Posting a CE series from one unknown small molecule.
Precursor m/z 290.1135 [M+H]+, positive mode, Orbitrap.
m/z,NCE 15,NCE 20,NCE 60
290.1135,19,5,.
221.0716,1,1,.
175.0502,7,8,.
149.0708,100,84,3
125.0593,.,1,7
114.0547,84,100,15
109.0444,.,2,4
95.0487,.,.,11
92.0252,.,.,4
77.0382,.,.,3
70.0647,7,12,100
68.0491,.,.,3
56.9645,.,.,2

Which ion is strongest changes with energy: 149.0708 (C8H9N2O+) at the low end, 70.0647 (C4H8N+) at the high end.
fragments	149.0708 C8H9N2O+; 114.0547 C5H8NO2+; 95.0487 C6H7O+; 70.0647 C4H8N+
formula	C14H15N3O4
smiles	COc1cccc(-c2noc(N3CCCC3C(=O)O)n2)c1
